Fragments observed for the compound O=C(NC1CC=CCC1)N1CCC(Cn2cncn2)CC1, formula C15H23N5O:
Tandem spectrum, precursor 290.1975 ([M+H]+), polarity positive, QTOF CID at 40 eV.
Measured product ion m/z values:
79.055; 0.05 / 81.070; 0.09 / 98.097; 1.00 / 124.076; 0.02 / 167.129; 0.03 / 193.109; 0.06
CCS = 170.9
